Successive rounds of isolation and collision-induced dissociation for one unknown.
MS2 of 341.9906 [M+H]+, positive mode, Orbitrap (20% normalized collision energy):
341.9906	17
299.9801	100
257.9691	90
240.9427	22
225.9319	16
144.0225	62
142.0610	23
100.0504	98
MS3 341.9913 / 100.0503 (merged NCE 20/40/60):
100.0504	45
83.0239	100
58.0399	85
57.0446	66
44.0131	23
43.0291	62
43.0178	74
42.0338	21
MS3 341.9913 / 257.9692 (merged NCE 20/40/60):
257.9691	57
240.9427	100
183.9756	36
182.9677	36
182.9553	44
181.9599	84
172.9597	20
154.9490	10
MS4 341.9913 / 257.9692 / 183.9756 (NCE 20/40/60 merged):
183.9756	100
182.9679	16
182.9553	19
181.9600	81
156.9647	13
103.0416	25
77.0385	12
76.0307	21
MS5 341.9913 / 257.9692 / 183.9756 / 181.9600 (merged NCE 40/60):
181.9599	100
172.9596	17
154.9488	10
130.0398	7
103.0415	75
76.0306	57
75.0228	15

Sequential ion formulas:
C12H13BrN3O2S+, minus C9H7BrOS gives C3H6N3O+
C12H13BrN3O2S+, minus C4H4O2 gives C8H9BrN3S+, minus CH2N2S gives C7H7BrN+, minus H2 gives C7H5BrN+
- Provide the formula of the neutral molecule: C12H12BrN3O2S
- Give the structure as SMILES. CC(=O)NC1=NN(C(C)=O)C(c2ccc(Br)cc2)S1
